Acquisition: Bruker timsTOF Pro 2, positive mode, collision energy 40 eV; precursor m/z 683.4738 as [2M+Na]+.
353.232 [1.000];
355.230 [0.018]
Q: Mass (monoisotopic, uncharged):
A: 330.2420
Q: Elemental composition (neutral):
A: C19H30N4O
Q: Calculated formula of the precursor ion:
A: C38H60N8NaO2+
